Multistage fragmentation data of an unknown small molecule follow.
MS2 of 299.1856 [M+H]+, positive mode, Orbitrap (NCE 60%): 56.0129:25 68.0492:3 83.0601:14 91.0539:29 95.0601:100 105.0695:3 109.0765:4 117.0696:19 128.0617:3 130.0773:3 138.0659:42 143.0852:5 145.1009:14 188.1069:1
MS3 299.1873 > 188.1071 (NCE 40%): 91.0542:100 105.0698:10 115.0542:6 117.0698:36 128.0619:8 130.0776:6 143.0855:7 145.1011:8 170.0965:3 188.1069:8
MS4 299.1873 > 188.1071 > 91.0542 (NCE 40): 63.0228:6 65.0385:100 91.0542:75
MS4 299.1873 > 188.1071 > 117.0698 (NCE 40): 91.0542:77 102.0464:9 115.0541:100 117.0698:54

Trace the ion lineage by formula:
C17H23N4O+ -(C5H9N3)-> C12H14NO+ -(C5H7NO)-> C7H7+
C17H23N4O+ -(C5H9N3)-> C12H14NO+ -(C3H5NO)-> C9H9+
Question: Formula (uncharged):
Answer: C17H22N4O
Question: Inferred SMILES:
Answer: Cn1nccc1CNC(=O)N1CCC(Cc2ccccc2)C1
